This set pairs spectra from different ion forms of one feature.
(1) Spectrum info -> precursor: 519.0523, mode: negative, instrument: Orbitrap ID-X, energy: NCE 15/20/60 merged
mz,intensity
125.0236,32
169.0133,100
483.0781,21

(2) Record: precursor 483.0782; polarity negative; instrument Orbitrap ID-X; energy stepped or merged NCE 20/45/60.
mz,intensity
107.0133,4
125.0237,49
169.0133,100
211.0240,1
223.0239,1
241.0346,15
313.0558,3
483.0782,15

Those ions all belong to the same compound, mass 484.0829 from 519.0523 as [M+Cl]-, 484.0855 from 483.0782 as [M-H]-.
Formula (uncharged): C20H20O14. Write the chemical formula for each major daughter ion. from the [M-H]- precursor, 313.0558 C13H13O9-; 241.0346 C10H9O7-; 169.0133 C7H5O5-; 125.0237 C6H5O3-; 107.0133 C6H3O2-. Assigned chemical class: Benzenoids > Benzene and substituted derivatives. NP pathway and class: Shikimates and Phenylpropanoids; Phenolic acids (C6-C1). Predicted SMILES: O=C(OCC1OC(O)C(O)(COC(=O)c2cc(O)c(O)c(O)c2)C1O)c1cc(O)c(O)c(O)c1. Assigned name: Hamamelitannin. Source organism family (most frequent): Hamamelidaceae.
